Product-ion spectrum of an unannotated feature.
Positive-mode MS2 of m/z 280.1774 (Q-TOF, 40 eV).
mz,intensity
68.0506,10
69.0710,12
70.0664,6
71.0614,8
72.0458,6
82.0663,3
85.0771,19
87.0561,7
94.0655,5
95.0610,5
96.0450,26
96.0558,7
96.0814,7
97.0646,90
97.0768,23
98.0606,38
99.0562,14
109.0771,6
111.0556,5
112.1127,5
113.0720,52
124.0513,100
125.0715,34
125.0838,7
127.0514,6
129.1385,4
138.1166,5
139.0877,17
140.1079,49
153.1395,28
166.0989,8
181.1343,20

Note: [M+H]+ assumed; M = 280.1774 - 1.0073 = 279.1701 Da.
Formula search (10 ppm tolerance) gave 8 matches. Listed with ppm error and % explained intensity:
C10H22FN5O3 -1.9 ppm, 62%
C13H21N5O2 +2.1 ppm, 100%
C11H26N3O3P -3.8 ppm, 62%
C8H22ClN9 +5.2 ppm, 62%
Anyone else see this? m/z 113.0720 fits C5H9N2O+ from C13H21N5O2 but nothing from C8H22ClN9.
Top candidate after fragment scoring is C13H21N5O2 at +2.1 ppm with RDBE 6.
Interpreting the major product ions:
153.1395 C9H17N2+, loss of C4H5N3O2
140.1079 C8H14NO+, loss of C5H8N4O
125.0715 C6H9N2O+, loss of C7H13N3O
124.0513 C5H6N3O+, loss of C8H16N2O
113.0720 C5H9N2O+, loss of C8H13N3O
98.0606 C5H8NO+, loss of C8H14N4O
97.0768 C5H9N2+, loss of C8H13N3O2
97.0646 C6H9O+, loss of C7H13N5O
96.0450 C5H6NO+, loss of C8H16N4O
Fragments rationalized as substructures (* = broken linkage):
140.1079 *CCNC(=O)C(*)CC(C)C
124.0513 *C(=O)Cc1cnnn1C
113.0720 *CC1C(=O)NCCN1*
97.0646 *C(=O)C(*)CC(C)C
Here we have 4-[2-(1-methyl-1H-1,2,3-triazol-5-yl)acetyl]-3-(2-methylpropyl)piperazin-2-one, C13H21N5O2, whose SMILES is CC(C)CC1C(=O)NCCN1C(=O)Cc1cnnn1C.
